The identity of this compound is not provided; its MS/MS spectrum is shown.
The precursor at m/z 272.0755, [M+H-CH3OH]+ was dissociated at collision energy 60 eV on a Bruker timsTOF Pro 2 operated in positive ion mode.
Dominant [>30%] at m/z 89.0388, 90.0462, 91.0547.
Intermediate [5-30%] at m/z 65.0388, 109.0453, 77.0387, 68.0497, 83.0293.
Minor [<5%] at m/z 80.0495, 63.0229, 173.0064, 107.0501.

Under [M+H-CH3OH]+, neutral M equals 272.0755 + 31.0189 = 303.0944 Da.
Elemental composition C13H18FNO4S (+1.3 ppm, RDBE 5), picked from 44 formulas within 10 ppm.
Annotated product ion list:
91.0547 C7H7+, loss of C5H8FNO3S; benzyl/tropylium
90.0462 C7H6+, loss of C5H9FNO3S
89.0388 C7H5+, loss of C5H10FNO3S
77.0387 C6H5+, loss of C6H10FNO3S; phenyl
65.0388 C5H5+, loss of C7H10FNO3S
Final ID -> O=S(=O)(c1cccc(COC)c1)N1CC(F)CC1CO | C13H18FNO4S
